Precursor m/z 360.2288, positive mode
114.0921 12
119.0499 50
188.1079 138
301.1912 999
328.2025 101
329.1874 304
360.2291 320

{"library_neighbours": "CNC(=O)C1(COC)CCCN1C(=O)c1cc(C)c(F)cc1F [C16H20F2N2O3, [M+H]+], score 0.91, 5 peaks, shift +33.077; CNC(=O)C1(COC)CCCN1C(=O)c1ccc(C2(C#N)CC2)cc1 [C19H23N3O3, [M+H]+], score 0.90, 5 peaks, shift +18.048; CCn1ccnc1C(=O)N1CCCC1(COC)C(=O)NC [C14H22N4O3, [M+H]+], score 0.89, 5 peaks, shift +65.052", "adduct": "[M+H]+", "formula": "C20H29N3O3", "fragments": "329.1874 C19H25N2O3+, 328.2025 C19H26N3O2+, 301.1912 C18H25N2O2+, 188.1079 C12H14NO+, 119.0499 C8H7O+", "smiles": "C1CCC(COC)(C(=O)NC)N1C(=O)c1cccc(CN2CCCC2)c1", "instrument": "Bruker timsTOF Pro 2", "collision_energy": "20 eV", "ccs": "181.2"}
